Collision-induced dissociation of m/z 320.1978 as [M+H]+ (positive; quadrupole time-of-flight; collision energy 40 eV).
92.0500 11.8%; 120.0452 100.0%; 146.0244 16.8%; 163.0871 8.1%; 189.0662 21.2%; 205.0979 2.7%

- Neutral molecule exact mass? 319.1896
- Suggest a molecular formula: C17H25N3O3
- Fragment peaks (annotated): 189.0662 C10H9N2O2+, 163.0871 C9H11N2O+, 146.0244 C8H4NO2+, 120.0452 C7H6NO+, 92.0500 C6H6N+
- Structure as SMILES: CC(C)NC(=O)Nc1ccc(C(=O)N2CCOCC2(C)C)cc1
